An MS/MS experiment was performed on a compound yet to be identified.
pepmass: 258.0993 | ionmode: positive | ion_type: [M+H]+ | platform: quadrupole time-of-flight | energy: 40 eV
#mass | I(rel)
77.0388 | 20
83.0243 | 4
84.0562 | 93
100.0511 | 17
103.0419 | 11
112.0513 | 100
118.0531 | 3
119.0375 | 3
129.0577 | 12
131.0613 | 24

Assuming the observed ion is [M+H]+, M is 258.0993 - 1.0073 = 257.0920 Da.
Exam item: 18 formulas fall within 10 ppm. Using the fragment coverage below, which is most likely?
C9H12FN5O3 -1.5 ppm, 100%
C12H11N5O2 +2.9 ppm, 100%
C10H16N3O3P -3.5 ppm, 100%
C11H16ClN3O2 -4.2 ppm, 88%
C7H11F4N5O +8.0 ppm, 93%
Equal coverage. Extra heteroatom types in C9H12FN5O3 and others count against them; C12H11N5O2 stands (+2.9 ppm, RDBE 10).
Can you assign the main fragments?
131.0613 C8H7N2+, loss of C4H5N3O2
118.0531 C7H6N2+, loss of C5H6N3O2
112.0513 C4H6N3O+, loss of C8H6N2O
100.0511 C3H6N3O+, loss of C9H6N2O
84.0562 C3H6N3+, loss of C9H6N2O2
83.0243 C3H3N2O+, loss of C9H9N3O
77.0388 C6H5+, loss of C6H7N5O2; phenyl
Fragment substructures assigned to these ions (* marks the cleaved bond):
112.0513 *Cn1c(=O)ncn1C
100.0511 *n1c(=O)ncn1C
83.0243 *Cc1nc(*)no1
77.0388 *c1ccccc1
Output: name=1-methyl-2-[(3-phenyl-1,2,4-oxadiazol-5-yl)methyl]-2,3-dihydro-1H-1,2,4-triazol-3-one; formula=C12H11N5O2; smiles=n1(C)cnc(=O)n1Cc1nc(-c2ccccc2)no1
